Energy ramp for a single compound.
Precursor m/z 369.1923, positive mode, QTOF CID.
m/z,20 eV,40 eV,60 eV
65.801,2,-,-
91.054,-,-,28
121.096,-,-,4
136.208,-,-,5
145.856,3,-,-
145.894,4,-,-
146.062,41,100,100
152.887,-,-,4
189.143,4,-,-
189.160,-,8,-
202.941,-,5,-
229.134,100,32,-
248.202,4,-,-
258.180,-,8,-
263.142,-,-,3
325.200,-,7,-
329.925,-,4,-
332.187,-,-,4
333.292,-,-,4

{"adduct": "[M+H]+", "fragments": "229.134 C14H17N2O+; 91.054 C7H7+", "formula": "C20H24N4O3", "smiles": "COc1ccc(CN2CCCCC2c2nnc(C3CCCO3)o2)cc1C#N", "name": "2-methoxy-5-[(2-{5-[(2R)-oxolan-2-yl]-1,3,4-oxadiazol-2-yl}piperidin-1-yl)methyl]benzonitrile"}
